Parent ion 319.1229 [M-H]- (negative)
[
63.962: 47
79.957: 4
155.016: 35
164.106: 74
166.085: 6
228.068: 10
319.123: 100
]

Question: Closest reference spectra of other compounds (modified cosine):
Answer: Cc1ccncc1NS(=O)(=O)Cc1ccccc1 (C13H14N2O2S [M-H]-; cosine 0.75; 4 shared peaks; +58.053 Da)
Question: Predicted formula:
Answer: C15H20N4O2S
Question: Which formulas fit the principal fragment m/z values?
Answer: 228.068 C8H12N4O2S-, 164.106 C8H12N4-, 155.016 C7H7O2S-, 63.962 O2S-
Question: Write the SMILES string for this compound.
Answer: Cc1nc(N(C)C)nc(C)c1NS(=O)(=O)Cc1ccccc1
Question: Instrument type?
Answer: Orbitrap ID-X
Question: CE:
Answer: merged NCE 20/30/60
